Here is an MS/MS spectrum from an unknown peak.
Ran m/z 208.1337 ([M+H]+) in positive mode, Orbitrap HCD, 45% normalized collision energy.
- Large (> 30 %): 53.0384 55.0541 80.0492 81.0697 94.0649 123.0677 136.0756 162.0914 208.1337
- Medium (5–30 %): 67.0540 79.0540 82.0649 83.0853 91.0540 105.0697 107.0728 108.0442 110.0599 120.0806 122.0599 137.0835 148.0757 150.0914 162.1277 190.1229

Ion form [M+H]+; neutral M computed as 208.1337 - 1.0073 = 207.1264.
3 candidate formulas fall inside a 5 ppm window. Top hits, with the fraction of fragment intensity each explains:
C5H17N7S -0.9 ppm, 26%
C12H17NO2 +2.4 ppm, 100%
C9H18FNO3 -3.1 ppm, 9%
m/z 136.0756 fits C8H10NO+ from C12H17NO2 but has no sub-formula in C5H17N7S.
Best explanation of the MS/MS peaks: C12H17NO2 (+2.4 ppm, RDBE 5).
Peak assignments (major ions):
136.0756 C8H10NO+, loss of C4H8O
94.0649 C6H8N+, loss of C6H10O2
81.0697 C6H9+, loss of C6H9NO2
55.0541 C4H7+, loss of C8H11NO2
53.0384 C4H5+, loss of C8H13NO2
Which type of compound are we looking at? Organoheterocyclic compounds > Pyridines and derivatives > Hydropyridines
Identified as Ciclopirox (C12H17NO2); SMILES: C1CCCC(c2cc(C)cc(=O)n2O)C1
